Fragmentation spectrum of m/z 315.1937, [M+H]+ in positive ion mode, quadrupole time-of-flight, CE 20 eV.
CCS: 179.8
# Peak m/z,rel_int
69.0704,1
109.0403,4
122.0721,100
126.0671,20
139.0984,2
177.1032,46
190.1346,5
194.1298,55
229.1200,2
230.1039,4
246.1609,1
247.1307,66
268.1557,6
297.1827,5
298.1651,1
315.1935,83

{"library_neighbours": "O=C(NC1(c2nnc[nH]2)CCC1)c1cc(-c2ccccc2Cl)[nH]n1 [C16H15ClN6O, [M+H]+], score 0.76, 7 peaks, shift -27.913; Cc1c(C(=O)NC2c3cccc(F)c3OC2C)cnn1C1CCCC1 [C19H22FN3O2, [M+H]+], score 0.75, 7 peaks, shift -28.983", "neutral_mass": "314.1855", "formula": "C16H22N6O", "name": "1-(1-cyclopropylethyl)-5-methyl-N-[1-(4H-1,2,4-triazol-3-yl)cyclobutyl]-1H-pyrazole-3-carboxamide", "smiles": "C1CC1C(C)n1nc(C(=O)NC2(c3nnc[nH]3)CCC2)cc1C"}
